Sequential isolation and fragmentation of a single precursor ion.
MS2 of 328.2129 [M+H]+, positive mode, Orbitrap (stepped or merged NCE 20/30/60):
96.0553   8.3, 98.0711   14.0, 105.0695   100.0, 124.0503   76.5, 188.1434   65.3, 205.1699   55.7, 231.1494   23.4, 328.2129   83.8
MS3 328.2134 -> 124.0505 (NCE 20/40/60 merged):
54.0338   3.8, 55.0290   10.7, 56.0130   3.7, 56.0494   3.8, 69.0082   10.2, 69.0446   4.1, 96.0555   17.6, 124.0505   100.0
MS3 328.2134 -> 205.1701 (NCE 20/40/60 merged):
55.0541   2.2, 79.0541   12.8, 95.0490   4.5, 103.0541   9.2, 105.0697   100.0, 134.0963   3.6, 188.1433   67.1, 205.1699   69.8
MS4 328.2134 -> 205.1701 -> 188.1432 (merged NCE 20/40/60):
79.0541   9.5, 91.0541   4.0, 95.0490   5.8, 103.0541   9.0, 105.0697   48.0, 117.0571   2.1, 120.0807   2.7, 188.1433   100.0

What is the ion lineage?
C18H26N5O+ -(C13H20N2)-> C5H6N3O+
C18H26N5O+ -(C5H5N3O)-> C13H21N2+ -(H3N)-> C13H18N+
Q: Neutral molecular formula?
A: C18H25N5O
Q: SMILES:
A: Cn1ccc(NC(=O)NC2CCN(CCc3ccccc3)CC2)n1
